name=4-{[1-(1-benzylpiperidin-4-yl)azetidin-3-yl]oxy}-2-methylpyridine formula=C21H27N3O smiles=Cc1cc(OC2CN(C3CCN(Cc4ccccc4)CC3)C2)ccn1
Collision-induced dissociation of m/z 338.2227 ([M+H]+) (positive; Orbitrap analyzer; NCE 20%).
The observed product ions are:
s (over 30%): 229.170 174.128 338.223
m (5 to 30%): 172.112 146.096 96.081
w (up to 5%): 91.055 110.096 201.138 136.112
